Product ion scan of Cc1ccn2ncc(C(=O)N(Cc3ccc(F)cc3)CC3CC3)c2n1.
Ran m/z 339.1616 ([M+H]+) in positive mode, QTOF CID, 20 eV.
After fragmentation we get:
strong (>30%): 242.109 160.051 [C8H6N3O+]
medium (5-30%): 339.162 [C19H20FN4O+] 285.115 [C15H14FN4O+] 109.045 [C7H6F+]
weak (<5%): 146.072
